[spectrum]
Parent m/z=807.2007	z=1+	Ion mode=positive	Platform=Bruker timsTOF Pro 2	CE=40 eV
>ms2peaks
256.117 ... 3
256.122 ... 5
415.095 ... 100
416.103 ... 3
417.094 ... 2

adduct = [2M+Na]+
neutral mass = 392.1058
formula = C20H22Cl2N2O2
rdbe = 10
